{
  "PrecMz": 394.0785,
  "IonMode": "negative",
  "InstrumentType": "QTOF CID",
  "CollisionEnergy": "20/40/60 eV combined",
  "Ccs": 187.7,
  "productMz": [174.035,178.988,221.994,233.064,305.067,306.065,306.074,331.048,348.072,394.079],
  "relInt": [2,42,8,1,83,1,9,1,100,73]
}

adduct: [M+HCOO]-
formula: C14H15ClF3N3O2
fragments: 348.072 C14H14ClF3N3O2-, 305.067 C13H13ClF3N2O-, 178.988 C7H3ClF3-
neutral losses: CH2O2 (formic acid from the adduct) to 348.072
rdbe: 7
smiles: NC(=O)NC1CCN(C(=O)c2cc(Cl)cc(C(F)(F)F)c2)CC1
